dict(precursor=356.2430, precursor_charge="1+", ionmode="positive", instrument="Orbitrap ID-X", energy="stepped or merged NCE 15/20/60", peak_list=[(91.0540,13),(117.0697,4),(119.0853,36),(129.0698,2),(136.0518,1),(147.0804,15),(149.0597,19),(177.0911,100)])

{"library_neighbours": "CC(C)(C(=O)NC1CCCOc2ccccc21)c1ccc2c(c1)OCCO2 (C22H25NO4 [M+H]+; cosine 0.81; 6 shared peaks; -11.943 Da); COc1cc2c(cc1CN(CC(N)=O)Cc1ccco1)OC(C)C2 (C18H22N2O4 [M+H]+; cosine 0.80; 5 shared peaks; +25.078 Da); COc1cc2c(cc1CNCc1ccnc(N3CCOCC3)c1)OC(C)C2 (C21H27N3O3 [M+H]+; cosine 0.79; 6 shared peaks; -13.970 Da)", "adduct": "[M+NH4]+", "neutral_mass": "338.2093", "formula": "C19H30O5", "precursor_ion": "C19H34NO5+", "diagnostic_ions": "91.0540 = benzyl/tropylium", "smiles": "CCCCOCCOCCOCc1cc2c(cc1CCC)OCO2", "name": "Piperonyl butoxide"}
